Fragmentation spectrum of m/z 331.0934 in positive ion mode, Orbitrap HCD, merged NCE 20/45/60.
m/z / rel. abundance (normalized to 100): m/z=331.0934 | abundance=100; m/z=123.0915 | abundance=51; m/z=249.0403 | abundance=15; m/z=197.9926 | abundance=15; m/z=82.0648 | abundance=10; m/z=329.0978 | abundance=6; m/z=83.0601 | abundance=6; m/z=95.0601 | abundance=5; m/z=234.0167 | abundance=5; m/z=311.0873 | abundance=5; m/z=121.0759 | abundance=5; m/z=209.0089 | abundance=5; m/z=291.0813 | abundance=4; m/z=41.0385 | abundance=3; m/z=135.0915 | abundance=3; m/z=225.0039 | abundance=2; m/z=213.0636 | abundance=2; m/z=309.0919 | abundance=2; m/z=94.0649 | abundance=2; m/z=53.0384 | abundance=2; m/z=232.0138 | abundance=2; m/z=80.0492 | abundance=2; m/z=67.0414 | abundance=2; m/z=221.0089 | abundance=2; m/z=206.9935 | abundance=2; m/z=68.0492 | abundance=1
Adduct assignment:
[M+H]+
Molecular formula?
C14H14ClF3N4
Structure, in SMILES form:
Cc1nccn1CC1CN(c2ncc(C(F)(F)F)cc2Cl)C1
